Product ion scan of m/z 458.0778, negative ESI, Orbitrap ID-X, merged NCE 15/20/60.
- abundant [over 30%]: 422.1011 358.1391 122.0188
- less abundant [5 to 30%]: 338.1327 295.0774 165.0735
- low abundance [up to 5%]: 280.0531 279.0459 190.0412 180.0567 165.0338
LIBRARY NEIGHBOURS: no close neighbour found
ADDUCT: [M+Cl]-
CANDIDATE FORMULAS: C18H24ClF2NO4S (+0.3 ppm), C19H22FN3O3S2 (-0.6 ppm), C12H26ClN3O9S (+1.3 ppm), C16H20F3N3O5S (+1.9 ppm), C14H25F3NO6PS (-2.0 ppm); 103 CHNOPSFCl formulas within 5 ppm
FORMULA: C19H22FN3O3S2
FRAGMENTS: 422.1011 C19H21FN3O3S2-, 358.1391 C19H21FN3OS-
SMILES: CC(C)Sc1ccc(CC(=O)Nc2cc3c(cc2F)N(C)S(=O)(=O)N3C)cc1
